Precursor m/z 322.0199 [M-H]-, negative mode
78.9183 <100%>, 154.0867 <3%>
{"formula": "C13H14BrN3O2", "precursor_ion": "C13H13BrN3O2-", "fragments": "78.9183 Br-", "diagnostic_ions": "78.9183 = bromide", "smiles": "O=C(O)c1cc(Br)cc(NCCCn2cccn2)c1", "instrument": "Orbitrap ID-X", "collision_energy": "60% (normalized)"}
